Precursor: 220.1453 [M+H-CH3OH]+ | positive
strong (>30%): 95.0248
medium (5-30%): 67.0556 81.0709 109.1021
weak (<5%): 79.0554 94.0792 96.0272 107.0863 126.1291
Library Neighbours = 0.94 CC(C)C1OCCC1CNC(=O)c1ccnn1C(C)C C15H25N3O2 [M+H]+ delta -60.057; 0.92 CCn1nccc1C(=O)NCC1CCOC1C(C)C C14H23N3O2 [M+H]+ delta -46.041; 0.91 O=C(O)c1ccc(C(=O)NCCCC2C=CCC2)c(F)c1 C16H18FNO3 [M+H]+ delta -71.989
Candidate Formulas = C10H22FN3O3 (-1.1 ppm), C11H26NO3P (-3.2 ppm), C13H21N3O2 (+3.4 ppm), C8H22ClN7 (+6.8 ppm), C10H25N3O2S (-10.0 ppm); 6 CHNOPSFCl formulas within 10 ppm
Formula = C13H21N3O2
Groups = amide, methoxy, pyrazole
Smiles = O=C(NCC1(OC)CCC(C)CC1)c1cc[nH]n1
Name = N-[(1-methoxy-4-methylcyclohexyl)methyl]-1H-pyrazole-3-carboxamide
Instrument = Bruker timsTOF Pro 2
Collision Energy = 40 eV
Ccs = 149.8
